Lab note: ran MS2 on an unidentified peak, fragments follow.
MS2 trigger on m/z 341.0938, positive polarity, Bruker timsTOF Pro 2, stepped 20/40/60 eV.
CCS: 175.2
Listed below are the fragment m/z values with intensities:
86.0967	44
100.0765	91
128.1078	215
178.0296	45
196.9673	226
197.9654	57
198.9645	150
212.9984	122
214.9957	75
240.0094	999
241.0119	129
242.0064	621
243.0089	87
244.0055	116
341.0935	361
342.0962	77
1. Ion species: [M+H]+
2. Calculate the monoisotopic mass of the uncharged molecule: 340.0858
3. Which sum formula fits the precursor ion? C15H19Cl2N4O+
4. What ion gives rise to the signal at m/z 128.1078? C7H14NO+
5. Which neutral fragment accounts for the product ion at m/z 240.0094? C5H11NO
6. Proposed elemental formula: C15H18Cl2N4O
7. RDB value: 8
8. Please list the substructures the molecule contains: tertiary amine; aniline nitrogen; benzene ring; aryl chloride
9. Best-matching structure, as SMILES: Clc1cc2ncc(NCCN3CCCOCC3)nc2cc1Cl
